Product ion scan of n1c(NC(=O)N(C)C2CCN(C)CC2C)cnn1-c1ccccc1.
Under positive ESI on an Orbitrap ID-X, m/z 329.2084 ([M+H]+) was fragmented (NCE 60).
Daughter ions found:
112.1116 = 1.00 [C7H14N+]
69.0695 = 0.65 [C5H9+]
44.0493 = 0.13 [C2H6N+]
41.0384 = 0.09 [C3H5+]
84.0804 = 0.08 [C5H10N+]
83.0725 = 0.07 [C5H9N+]
70.0647 = 0.06 [C4H8N+]
187.0611 = 0.04 [C9H7N4O+]
58.0648 = 0.04 [C3H8N+]
82.0647 = 0.03 [C5H8N+]
110.0961 = 0.02 [C7H12N+]
55.0540 = 0.02 [C4H7+]
